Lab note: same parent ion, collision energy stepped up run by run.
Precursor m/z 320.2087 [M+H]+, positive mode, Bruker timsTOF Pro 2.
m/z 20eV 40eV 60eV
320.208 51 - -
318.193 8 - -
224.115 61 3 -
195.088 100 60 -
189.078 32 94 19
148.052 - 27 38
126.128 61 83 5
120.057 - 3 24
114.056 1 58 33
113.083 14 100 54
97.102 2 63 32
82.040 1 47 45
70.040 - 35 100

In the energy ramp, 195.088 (C8H11N4O2+) starts as the base peak and 70.040 (C2H4N3+) ends as it.
Formula	C16H25N5O2
Smiles	CC1CCC(N2CC(C(=O)N(C)Cc3nnc[nH]3)CC2=O)CC1
Name	N-methyl-1-(4-methylcyclohexyl)-5-oxo-N-[(4H-1,2,4-triazol-3-yl)methyl]pyrrolidine-3-carboxamide
